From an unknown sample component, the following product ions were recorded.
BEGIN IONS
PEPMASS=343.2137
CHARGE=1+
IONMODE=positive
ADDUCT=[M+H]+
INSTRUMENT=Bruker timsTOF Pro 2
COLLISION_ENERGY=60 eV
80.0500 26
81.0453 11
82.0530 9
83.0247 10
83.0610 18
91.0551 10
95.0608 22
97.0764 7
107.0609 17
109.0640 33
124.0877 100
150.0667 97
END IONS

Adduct [M+H]+ -> M = 343.2137 - 1.0073 = 342.2064 Da
Mass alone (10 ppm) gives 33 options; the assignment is C19H26N4O2, error +2.5 ppm, RDBE 9.
What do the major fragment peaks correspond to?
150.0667 C7H8N3O+, loss of C12H19NO
124.0877 C6H10N3+, loss of C13H17NO2
107.0609 C6H7N2+, loss of C13H20N2O2
95.0608 C5H7N2+, loss of C14H20N2O2
91.0551 C7H7+, loss of C12H20N4O2; benzyl/tropylium
83.0610 C4H7N2+, loss of C15H20N2O2
83.0247 C3H3N2O+, loss of C16H24N2O
81.0453 C4H5N2+, loss of C15H22N2O2
80.0500 C5H6N+, loss of C14H21N3O2
Interpreted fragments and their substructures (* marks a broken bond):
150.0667 *CCc1cc(NC(*)=O)n(C)n1
124.0877 *CCc1cc(N*)n(C)n1
107.0609 *CCc1cc(*)n(C)n1
95.0608 *Cc1cc(*)n(C)n1
Record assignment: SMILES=COCCc1cc(NC(=O)NCC2CC(c3ccccc3)C2)n(C)n1; formula=C19H26N4O2
